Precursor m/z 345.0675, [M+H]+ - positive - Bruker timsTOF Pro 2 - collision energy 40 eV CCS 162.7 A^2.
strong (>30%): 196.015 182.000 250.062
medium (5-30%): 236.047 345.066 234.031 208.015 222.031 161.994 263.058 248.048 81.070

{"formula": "C10H15F3N4O2S2", "groups": "aniline nitrogen, sulfonamide, piperidine, trifluoromethyl", "smiles": "CS(=O)(=O)NCC1CCCN(c2nc(C(F)(F)F)ns2)C1", "name": "N-({1-[3-(trifluoromethyl)-1,2,4-thiadiazol-5-yl]piperidin-3-yl}methyl)methanesulfonamide"}
